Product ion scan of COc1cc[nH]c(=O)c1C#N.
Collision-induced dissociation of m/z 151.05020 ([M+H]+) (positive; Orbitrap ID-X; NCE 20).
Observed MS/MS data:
mass = 70.02857 82.02857 109.01486 124.03920 151.05013
Rel. Int. = 3 2 3 12 100
